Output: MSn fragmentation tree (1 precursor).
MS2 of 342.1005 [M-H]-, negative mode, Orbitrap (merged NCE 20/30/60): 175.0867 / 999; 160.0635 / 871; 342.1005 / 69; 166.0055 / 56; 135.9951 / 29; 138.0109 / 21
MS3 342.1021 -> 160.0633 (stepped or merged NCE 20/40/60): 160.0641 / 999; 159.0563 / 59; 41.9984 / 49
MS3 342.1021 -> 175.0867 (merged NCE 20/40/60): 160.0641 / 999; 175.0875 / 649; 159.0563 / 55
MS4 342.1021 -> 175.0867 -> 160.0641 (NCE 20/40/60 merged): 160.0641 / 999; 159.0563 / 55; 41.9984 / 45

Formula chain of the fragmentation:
C18H17ClN3O2- -(C9H9ClNO)-> C9H8N2O-
C18H17ClN3O2- -(C8H6ClNO)-> C10H11N2O- -(CH3)-> C9H8N2O-
Formula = C18H18ClN3O2
Smiles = CN1C(=O)CCc2cc(NC(=O)NCc3ccc(Cl)cc3)ccc21
